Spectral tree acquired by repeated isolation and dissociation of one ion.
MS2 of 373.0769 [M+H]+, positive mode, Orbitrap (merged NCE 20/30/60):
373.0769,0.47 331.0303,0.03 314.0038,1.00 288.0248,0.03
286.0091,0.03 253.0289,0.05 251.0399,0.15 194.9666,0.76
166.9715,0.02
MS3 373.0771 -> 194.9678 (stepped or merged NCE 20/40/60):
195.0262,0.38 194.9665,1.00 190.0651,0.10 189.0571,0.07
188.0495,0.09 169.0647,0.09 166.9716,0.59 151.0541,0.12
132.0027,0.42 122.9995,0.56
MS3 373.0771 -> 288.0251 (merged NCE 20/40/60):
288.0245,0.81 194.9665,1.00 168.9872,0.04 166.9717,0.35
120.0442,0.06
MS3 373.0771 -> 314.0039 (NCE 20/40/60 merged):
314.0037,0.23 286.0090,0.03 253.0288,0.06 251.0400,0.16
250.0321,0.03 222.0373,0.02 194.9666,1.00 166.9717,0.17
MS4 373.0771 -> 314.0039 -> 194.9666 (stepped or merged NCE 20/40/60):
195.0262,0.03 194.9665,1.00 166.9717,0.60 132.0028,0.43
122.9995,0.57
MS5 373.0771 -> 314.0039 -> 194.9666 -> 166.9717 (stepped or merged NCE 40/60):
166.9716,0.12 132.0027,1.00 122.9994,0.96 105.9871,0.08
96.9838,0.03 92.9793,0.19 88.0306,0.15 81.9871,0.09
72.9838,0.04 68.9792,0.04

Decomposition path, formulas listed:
C19H18ClN2O2S+ -(C10H14N2O)-> C9H4ClOS+
C19H18ClN2O2S+ -(C4H7NO)-> C15H11ClNOS+
C19H18ClN2O2S+ -(C3H9N)-> C16H9ClNO2S+ -(C7H5NO)-> C9H4ClOS+ -(CO)-> C8H4ClS+
Q: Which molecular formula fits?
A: C19H17ClN2O2S
Q: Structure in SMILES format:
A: CC(C)NC(=O)c1cccc(NC(=O)c2sc3ccccc3c2Cl)c1
